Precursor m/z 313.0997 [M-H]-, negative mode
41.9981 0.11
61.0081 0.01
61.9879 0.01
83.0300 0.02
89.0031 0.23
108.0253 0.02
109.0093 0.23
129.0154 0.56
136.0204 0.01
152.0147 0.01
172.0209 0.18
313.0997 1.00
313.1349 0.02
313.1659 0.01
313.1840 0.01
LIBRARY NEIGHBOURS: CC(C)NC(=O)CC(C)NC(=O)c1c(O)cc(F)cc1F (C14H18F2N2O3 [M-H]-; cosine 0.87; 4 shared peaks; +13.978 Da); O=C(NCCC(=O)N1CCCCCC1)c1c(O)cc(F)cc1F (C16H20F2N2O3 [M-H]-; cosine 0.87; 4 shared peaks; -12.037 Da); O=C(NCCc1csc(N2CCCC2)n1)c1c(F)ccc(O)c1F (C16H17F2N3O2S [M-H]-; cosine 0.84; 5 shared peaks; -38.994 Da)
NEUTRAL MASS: 314.1078
FORMULA: C14H16F2N2O4
FRAGMENTS: 129.0154 C6H3F2O-; 109.0093 C6H2FO-; 89.0031 C6HO-; 41.9981 CNO-
SMILES: O=C(NCCC(=O)N1CCOCC1)c1c(F)ccc(O)c1F
INSTRUMENT: Orbitrap ID-X
COLLISION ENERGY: merged NCE 20/45/60
